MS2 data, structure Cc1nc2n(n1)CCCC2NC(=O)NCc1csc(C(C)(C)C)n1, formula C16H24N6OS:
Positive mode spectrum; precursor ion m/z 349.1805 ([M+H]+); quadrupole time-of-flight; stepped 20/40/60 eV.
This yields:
68.0503 | 4% C4H6N+; 98.0065 | 7% C4H4NS+; 136.0874 | 100% C7H10N3+; 153.1140 | 23% C7H13N4+; 154.0690 | 23% C8H12NS+; 171.0954 | 30% C8H15N2S+; 179.0934 | 68% C8H11N4O+; 349.1816 | 15% C16H25N6OS+
